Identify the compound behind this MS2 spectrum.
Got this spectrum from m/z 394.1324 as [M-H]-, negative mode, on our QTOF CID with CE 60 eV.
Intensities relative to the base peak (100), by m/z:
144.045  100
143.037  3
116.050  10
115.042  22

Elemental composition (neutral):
C22H22ClN3O2
Suggested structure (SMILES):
O=C(NCC(c1ccccc1Cl)N1CCCC1)c1cc2ccccc2c(=O)[nH]1
